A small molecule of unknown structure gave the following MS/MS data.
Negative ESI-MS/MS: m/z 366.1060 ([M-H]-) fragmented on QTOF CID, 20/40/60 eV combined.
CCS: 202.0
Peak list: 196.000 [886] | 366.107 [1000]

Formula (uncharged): C15H21N5O2S2
Functional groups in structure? tertiary amine, urea, thiophene
Tentative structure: C(CNC(=O)Nc1nc(-c2sccc2C)ns1)N1CCCOCC1
